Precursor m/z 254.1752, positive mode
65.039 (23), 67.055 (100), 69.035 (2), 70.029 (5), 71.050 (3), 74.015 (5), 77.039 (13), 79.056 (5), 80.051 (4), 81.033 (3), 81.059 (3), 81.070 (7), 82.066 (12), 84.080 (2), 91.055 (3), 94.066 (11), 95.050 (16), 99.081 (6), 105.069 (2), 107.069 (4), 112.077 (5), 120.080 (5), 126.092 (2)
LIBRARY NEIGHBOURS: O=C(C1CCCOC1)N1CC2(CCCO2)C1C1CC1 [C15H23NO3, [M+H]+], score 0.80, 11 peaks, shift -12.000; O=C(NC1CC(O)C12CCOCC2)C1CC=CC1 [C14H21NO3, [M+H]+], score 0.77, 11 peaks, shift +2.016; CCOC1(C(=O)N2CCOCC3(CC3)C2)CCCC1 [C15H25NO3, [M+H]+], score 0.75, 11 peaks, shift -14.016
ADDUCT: [M+H]+
FORMULA: C14H23NO3
FRAGMENTS: 99.081 C6H11O+; 95.050 C6H7O+; 94.066 C6H8N+; 82.066 C5H8N+; 81.070 C6H9+; 77.039 C6H5+; 67.055 C5H7+; 65.039 C5H5+
RDBE: 4
SMILES: COCC1(C(=O)N2CCOCC3(CC3)C2)CCC1
NAME: 8-[1-(methoxymethyl)cyclobutanecarbonyl]-5-oxa-8-azaspiro[2.6]nonane
INSTRUMENT: Bruker timsTOF Pro 2
COLLISION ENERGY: 60 eV
CCS: 156.5
